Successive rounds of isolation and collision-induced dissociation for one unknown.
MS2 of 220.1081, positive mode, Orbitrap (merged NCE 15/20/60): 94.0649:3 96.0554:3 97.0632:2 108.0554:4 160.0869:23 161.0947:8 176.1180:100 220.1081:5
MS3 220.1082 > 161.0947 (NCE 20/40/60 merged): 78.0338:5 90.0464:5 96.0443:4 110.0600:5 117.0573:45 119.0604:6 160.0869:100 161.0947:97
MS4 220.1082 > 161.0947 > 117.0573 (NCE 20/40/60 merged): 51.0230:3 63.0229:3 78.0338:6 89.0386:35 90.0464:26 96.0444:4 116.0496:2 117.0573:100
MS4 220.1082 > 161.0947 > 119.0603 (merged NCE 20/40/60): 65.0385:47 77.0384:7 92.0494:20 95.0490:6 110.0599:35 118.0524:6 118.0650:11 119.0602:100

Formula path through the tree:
C11H14N3O2+ -(C2H3O2)-> C9H11N3+ -(CH4N2)-> C8H7N+
C11H14N3O2+ -(C2H3O2)-> C9H11N3+ -(C2H4N)-> C7H7N2+
ADDUCT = [M+H]+
FORMULA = C11H13N3O2
SMILES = Cc1cc(C(=O)O)c(C)n1-c1ccn(C)n1
